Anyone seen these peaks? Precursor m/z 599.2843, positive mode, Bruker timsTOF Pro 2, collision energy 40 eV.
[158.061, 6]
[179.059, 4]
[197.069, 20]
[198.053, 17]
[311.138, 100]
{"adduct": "[2M+Na]+", "formula": "C16H20N2O3", "fragments": "311.138 C16H20N2NaO3+; 197.069 C10H10N2NaO+; 179.059 C10H8N2Na+; 158.061 C10H8NO+", "smiles": "CCCC(C)(NC(=O)c1cn(C)c2ccccc12)C(=O)O", "name": "2-methyl-2-[(1-methyl-1H-indol-3-yl)formamido]pentanoic acid"}
